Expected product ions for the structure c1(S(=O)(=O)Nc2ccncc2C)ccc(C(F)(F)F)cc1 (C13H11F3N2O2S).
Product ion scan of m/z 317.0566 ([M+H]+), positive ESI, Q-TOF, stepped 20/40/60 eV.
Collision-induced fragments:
S 30-100%: m/z 108.069 [C6H8N2+] / 317.057 [C13H12F3N2O2S+]
M 5-30%: m/z 80.050 [C5H6N+] / 81.058 / 107.061 [C6H7N2+]
W 0-5%: m/z 79.042 [C5H5N+] / 93.045 [C5H5N2+]
